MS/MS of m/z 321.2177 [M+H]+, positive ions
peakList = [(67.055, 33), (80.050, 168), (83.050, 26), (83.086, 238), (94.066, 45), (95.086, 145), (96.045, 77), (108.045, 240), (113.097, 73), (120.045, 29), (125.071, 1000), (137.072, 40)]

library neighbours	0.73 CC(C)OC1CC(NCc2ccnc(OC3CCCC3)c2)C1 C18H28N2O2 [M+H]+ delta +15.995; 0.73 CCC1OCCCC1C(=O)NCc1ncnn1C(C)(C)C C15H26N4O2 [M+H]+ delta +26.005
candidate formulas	C18H28N2O3 (+1.3 ppm), C15H29FN2O4 (-2.2 ppm), C18H31ClF2 (+6.8 ppm), C16H27F3N2O (+9.0 ppm), C14H24N8O (+9.7 ppm); 16 CHNOPSFCl formulas within 10 ppm
formula	C18H28N2O3
precursor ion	C18H29N2O3+
fragments	125.071 C6H9N2O+; 108.045 C6H6NO+; 83.086 C6H11+
smiles	O1CCC(NCc2ccnc(OC3CCOCC3)c2)C(C)(C)C1
instrument	Bruker timsTOF Pro 2
collision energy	40 eV
ccs	190.5
